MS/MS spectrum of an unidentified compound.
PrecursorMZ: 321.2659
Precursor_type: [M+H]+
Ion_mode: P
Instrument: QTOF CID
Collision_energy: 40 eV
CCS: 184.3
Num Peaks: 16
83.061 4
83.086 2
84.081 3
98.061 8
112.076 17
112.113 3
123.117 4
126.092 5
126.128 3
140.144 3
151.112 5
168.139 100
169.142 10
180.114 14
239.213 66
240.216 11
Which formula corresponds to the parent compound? C18H32N4O. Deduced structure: Cc1nccn1CC(C)CNC(=O)N1CCCCC1CC(C)C.
